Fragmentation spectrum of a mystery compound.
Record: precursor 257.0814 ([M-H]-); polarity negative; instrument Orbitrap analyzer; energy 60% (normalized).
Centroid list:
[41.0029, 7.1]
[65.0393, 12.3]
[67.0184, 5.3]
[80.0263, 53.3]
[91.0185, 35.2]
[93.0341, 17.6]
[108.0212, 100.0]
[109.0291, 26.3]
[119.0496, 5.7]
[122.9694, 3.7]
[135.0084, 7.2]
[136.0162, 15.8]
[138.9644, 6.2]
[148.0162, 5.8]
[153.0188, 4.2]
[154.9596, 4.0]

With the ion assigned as [M-H]-, the free molecule has mass 257.0814 + 1.0073 = 258.0887.
Tolerance 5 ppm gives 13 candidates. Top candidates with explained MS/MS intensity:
C10H15ClN4O2 +1.3 ppm, 94%
C9H15N4O3P +1.9 ppm, 94%
C15H14O4 -2.1 ppm, 96%
C8H11FN6O3 +3.9 ppm, 94%
Coverage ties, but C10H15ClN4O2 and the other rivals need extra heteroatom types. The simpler C15H14O4 is right (-2.1 ppm; RDBE 9).
Subformula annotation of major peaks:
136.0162 C7H4O3-, loss of C8H9O
109.0291 C6H5O2-, loss of C9H8O2
108.0212 C6H4O2-, loss of C9H9O2
93.0341 C6H5O-, loss of C9H8O3
91.0185 C6H3O-, loss of C9H10O3
80.0263 C5H4O-, loss of C10H9O3
65.0393 C5H5-, loss of C10H8O4
Which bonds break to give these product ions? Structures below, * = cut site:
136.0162 *C(=O)c1ccc(O)cc1O
109.0291 *c1ccc(O)cc1O
108.0212 *c1ccc(O)cc1O
93.0341 *c1ccc(O)cc1
These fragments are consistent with O-Desmethylangolensin, C15H14O4 (CC(C(=O)c1ccc(O)cc1O)c1ccc(O)cc1).
Any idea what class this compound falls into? Phenylpropanoids and polyketides / Alpha-methyldeoxybenzoin flavonoids
